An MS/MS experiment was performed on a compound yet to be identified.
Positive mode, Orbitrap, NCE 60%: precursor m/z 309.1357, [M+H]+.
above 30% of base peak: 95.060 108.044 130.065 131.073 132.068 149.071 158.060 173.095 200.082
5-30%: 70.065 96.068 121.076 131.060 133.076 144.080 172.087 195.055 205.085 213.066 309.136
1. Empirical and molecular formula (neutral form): C17H16N4O2
2. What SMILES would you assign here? Cc1cc(C)n(-c2ccc(C(=O)Nc3ccc(O)cc3)cn2)n1
3. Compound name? 6-(3,5-DIMETHYL-1H-PYRAZOL-1-YL)-N-(4-HYDROXYPHENYL)PYRIDINE-3-CARBOXAMIDE
